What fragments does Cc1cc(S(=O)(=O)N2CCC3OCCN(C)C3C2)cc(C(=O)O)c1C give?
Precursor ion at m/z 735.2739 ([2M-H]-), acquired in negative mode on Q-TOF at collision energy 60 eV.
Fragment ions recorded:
169.0318;2,219.0804;100,323.1430;35
Ion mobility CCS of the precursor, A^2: 255.5
